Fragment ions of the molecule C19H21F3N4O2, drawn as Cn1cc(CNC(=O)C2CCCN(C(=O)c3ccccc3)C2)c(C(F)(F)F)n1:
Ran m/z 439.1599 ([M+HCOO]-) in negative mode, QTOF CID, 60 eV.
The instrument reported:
"M/Z","RelativeIntensity","Annotation"
"106.0035","6",""
"109.0203","12","C5H2FN2-"
"120.0450","9","C7H6NO-"
"134.0082","3",""
"146.0609","9","C9H8NO-"
"149.0329","100","C5H4F3N2-"
"188.1085","7","C12H14NO-"
"204.0395","7","C7H5F3N3O-"
